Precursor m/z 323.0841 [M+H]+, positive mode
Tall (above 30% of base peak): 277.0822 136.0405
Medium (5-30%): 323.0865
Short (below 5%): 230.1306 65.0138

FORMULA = C15H12F2N2O4
SMILES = Cc1ccc(C(=O)NC(C(=O)O)c2cc(F)ccc2F)c(=O)[nH]1
NAME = 2-(2,5-difluorophenyl)-2-[(6-methyl-2-oxo-1,2-dihydropyridin-3-yl)formamido]acetic acid
INSTRUMENT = Bruker timsTOF Pro 2
COLLISION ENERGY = 20 eV
CCS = 172.2
